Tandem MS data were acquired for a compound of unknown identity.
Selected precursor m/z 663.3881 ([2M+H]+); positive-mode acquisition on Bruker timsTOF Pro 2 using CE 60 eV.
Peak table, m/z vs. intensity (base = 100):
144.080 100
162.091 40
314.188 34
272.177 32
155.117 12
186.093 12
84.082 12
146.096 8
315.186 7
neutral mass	331.1896
precursor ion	C36H51N6O6+
fragments	314.188 C18H24N3O2+; 272.177 C16H22N3O+; 162.091 C10H12NO+; 155.117 C8H15N2O+; 144.080 C10H10N+
diagnostic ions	84.082 = tetrahydropyridinium (piperidine type)
formula	C18H25N3O3
rdbe	8
groups	amide, alcohol, aniline nitrogen, benzene ring, piperidine
smiles	CC(=O)NC1CCCN(C(=O)CN2CCc3ccc(CO)cc32)C1
